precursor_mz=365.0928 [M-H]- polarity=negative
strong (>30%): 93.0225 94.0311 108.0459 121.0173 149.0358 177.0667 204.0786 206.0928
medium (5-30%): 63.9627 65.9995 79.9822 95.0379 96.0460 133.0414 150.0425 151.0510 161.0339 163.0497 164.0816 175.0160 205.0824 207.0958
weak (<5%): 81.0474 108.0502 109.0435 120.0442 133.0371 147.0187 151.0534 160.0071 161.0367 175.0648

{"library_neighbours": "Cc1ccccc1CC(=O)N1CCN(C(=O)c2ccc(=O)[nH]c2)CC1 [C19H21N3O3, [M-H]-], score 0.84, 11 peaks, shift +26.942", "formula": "C15H18N4O5S", "fragments": "206.0928 C10H12N3O2-, 204.0786 C10H10N3O2-, 177.0667 C9H9N2O2-, 163.0497 C8H7N2O2-, 149.0358 C7H5N2O2-, 108.0459 C6H6NO-, 96.0460 C5H6NO-, 94.0311 C5H4NO-", "groups": "amide, sulfonamide, pyridine, piperazine", "smiles": "Cc1noc(C)c1S(=O)(=O)N1CCN(C(=O)c2ccc(O)nc2)CC1", "name": "5-{4-[(3,5-dimethyl-1,2-oxazol-4-yl)sulfonyl]piperazine-1-carbonyl}pyridin-2-ol", "instrument": "Bruker timsTOF Pro 2", "collision_energy": "60 eV", "ccs": "189.1"}
